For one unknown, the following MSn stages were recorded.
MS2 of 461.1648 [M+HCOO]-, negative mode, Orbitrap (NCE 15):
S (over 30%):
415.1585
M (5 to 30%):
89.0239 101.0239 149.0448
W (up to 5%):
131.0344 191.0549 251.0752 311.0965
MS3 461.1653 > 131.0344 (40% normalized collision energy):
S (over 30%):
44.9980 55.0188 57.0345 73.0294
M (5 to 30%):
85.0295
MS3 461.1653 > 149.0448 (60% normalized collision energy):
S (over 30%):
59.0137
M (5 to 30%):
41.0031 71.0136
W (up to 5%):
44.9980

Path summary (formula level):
C20H29O12- -(C15H22O8)-> C5H7O4-
C20H29O12- -(C15H20O7)-> C5H9O5-
Molecular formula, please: C19H28O10
Natural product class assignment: Shikimates and Phenylpropanoids / Phenylethanoids (C6-C2) / Phenylethanoids
Which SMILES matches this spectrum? OCC1(O)COC(OCC2OC(OCCc3ccccc3)C(O)C(O)C2O)C1O
Structure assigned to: Icariside D1
